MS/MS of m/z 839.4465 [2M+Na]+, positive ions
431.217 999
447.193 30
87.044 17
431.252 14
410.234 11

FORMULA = C22H28N6O2
SMILES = Cc1ccc(N2CCCC(NC(=O)C(=O)N3CCC(c4ccncc4)CC3)C2)nn1
INSTRUMENT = Bruker timsTOF Pro 2
COLLISION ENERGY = 20/40/60 eV combined
CCS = 277.9
